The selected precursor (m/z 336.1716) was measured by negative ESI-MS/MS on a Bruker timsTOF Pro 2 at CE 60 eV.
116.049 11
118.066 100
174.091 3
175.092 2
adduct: [M-H]-
candidate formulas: C20H23N3O2 (-0.4 ppm), C15H24ClN7 (+2.1 ppm), C14H25F2N3O4 (-7.2 ppm); 28 CHNOPSFCl formulas within 10 ppm
formula: C20H23N3O2
smiles: CCC(=O)Nc1ccc(C(C)NC(=O)N2Cc3ccccc3C2)cc1
